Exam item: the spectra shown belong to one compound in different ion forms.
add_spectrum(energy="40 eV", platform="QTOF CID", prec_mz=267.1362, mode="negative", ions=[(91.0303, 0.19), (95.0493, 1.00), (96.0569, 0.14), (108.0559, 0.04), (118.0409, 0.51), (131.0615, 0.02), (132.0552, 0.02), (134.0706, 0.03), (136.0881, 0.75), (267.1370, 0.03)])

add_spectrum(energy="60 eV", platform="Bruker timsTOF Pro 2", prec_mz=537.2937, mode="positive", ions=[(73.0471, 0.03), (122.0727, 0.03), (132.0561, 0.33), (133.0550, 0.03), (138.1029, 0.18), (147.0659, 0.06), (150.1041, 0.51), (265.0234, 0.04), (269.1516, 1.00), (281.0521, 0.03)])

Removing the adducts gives 268.1435 from 267.1362 as [M-H]-, 268.1432 from 537.2937 as [2M+H]+.
1. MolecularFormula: C14H16N6
2. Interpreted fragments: from the [M-H]- precursor, 136.0881 C7H10N3-; 118.0409 C6H4N3-; 96.0569 C4H6N3-; 95.0493 C4H5N3-; 91.0303 C5H3N2-
3. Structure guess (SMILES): Cc1nnc2n1CC(CNc1ccc(C#N)cn1)CC2
